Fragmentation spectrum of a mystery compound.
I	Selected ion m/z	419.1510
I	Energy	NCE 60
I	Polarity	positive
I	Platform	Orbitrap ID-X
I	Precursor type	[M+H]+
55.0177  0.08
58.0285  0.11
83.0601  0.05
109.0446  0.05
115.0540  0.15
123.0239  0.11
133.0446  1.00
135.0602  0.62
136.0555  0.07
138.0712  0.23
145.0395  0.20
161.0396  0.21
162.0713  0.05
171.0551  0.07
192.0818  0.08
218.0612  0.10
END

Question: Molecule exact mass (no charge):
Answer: 418.1441
Question: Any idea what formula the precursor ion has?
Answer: C23H20FN4O3+
Question: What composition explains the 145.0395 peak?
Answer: C8H5N2O+
Question: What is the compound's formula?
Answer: C23H19FN4O3
Question: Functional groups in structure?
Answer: amide; lactam; benzene ring; aryl fluoride; alkyne
Question: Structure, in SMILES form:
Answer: C#CCNC(=O)c1cccc(-c2noc(C3CC(=O)N(C)C3c3ccc(F)cc3)n2)c1
